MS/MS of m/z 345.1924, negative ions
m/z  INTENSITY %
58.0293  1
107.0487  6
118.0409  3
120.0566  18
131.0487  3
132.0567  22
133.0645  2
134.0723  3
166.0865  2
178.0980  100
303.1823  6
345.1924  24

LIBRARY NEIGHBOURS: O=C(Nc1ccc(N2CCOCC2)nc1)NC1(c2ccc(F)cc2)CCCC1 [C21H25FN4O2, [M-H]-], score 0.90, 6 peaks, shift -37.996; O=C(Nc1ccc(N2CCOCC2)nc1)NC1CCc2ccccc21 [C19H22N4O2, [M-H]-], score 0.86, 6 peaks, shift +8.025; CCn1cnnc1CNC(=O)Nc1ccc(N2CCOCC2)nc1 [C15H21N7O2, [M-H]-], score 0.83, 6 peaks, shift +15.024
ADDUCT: [M-H]-
NEUTRAL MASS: 346.2005
CANDIDATE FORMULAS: C15H30ClF3N2O (-0.6 ppm), C12H27N8O2P (+0.6 ppm), C18H26N4O3 (-2.4 ppm); 15 CHNOPSFCl formulas within 5 ppm
FORMULA: C18H26N4O3
FRAGMENTS: 303.1823 C16H23N4O2-, 178.0980 C9H12N3O-, 132.0567 C7H6N3-, 120.0566 C6H6N3-, 107.0487 C5H5N3-
SMILES: CC(=O)NC1(C(=O)Nc2ccc(N3CCOCC3)cn2)CCCCC1
INSTRUMENT: Orbitrap ID-X
COLLISION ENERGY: stepped or merged NCE 20/30/60
